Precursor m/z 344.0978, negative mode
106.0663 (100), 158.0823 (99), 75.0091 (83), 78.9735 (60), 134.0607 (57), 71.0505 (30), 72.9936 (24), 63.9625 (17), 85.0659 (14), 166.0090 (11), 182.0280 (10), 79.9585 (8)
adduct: [M-H]-
candidate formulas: C15H20FNO5S (+1.3 ppm), C15H23NO4S2 (-5.1 ppm), C12H22Cl2FN3O3 (+8.3 ppm); 73 CHNOPSFCl formulas within 10 ppm
formula: C15H20FNO5S
fragments: 158.0823 C7H12NO3-, 78.9735 HNO2S-, 75.0091 C2H3O3-, 72.9936 C2HO3-, 71.0505 C4H7O-
groups: carboxylic acid; sulfonamide; benzene ring; piperidine; aryl fluoride
smiles: S(=O)(=O)(Cc1ccc(C)cc1F)N1CCC(OCC(=O)O)CC1
name: 2-({1-[(2-fluoro-4-methylphenyl)methanesulfonyl]piperidin-4-yl}oxy)acetic acid
instrument: Bruker timsTOF Pro 2
collision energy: 60 eV
ccs: 174.9
